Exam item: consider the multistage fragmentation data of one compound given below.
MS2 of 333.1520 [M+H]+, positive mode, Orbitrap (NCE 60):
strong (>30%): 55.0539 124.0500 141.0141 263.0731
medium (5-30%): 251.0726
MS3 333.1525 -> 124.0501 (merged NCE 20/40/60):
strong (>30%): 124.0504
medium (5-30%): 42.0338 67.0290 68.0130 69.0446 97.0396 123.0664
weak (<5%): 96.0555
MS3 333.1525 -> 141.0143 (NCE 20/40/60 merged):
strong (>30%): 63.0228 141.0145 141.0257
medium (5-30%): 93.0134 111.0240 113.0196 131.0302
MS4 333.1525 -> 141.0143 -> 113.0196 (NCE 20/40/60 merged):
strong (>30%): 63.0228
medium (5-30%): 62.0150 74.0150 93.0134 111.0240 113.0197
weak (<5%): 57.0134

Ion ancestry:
C17H19F2N4O+ -(C12H13F2N)-> C5H6N3O+
C17H19F2N4O+ -(C10H16N4)-> C7H3F2O+ -(CO)-> C6H3F2+
What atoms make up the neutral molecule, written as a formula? C17H18F2N4O
Give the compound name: N-[2-(AZEPAN-1-YL)PYRIMIDIN-5-YL]-2,5-DIFLUOROBENZAMIDE
Tentative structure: O=C(Nc1cnc(N2CCCCCC2)nc1)c1cc(F)ccc1F
